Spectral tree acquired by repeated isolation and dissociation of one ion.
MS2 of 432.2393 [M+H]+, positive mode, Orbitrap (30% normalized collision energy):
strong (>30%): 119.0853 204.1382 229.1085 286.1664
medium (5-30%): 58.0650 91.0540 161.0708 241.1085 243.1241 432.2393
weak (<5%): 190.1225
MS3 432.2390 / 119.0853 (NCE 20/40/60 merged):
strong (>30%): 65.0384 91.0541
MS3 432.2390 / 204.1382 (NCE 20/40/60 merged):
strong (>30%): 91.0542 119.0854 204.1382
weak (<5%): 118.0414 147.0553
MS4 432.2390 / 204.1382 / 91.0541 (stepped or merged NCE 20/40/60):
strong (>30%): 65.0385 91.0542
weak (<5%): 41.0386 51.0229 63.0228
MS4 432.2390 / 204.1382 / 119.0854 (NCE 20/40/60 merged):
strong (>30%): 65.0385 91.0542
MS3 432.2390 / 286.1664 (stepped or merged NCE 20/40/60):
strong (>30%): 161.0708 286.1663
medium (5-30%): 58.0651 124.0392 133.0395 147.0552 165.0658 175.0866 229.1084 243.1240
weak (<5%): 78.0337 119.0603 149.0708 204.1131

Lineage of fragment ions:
C25H30N5O2+, minus C16H19N5O2 gives C9H11+
C25H30N5O2+, minus C12H12N4O gives C13H18NO+, minus C6H11NO gives C7H7+
C25H30N5O2+, minus C12H12N4O gives C13H18NO+, minus C4H7NO gives C9H11+
C25H30N5O2+, minus C10H10O gives C15H20N5O+
1. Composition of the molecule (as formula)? C25H29N5O2
2. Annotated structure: CCC(C(=O)N1CCCN(c2ncccc2-c2nc(C3CC3)no2)CC1)c1ccccc1
3. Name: 1-{4-[3-(3-CYCLOPROPYL-1,2,4-OXADIAZOL-5-YL)PYRIDIN-2-YL]-1,4-DIAZEPAN-1-YL}-2-PHENYLBUTAN-1-ONE
